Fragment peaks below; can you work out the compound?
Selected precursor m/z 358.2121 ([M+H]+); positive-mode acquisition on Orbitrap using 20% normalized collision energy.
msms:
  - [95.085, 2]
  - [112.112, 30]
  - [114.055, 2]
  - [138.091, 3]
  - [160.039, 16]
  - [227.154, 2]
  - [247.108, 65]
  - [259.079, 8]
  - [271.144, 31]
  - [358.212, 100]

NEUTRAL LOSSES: C4H9NO (morpholine) to 271.144
FORMULA: C20H27N3O3
GROUPS: amide; urea; benzene ring; morpholine; pyrrolidine
SMILES: Cc1cc(C(=O)N2CCOCC2)ccc1NC(=O)N1CCC(C2CC2)C1
